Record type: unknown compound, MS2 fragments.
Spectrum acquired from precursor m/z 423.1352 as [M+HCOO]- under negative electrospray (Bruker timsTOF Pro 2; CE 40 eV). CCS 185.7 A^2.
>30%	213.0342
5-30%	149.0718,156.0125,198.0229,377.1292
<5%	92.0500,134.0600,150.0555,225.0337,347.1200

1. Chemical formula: C17H22N4O4S
2. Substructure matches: amide, alcohol, sulfonamide, benzene ring, pyrrolidine, pyrazole
3. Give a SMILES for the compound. O=S(=O)(c1ccc(C(=O)NC)cc1)N1CC(CO)C(c2cnn(C)c2)C1
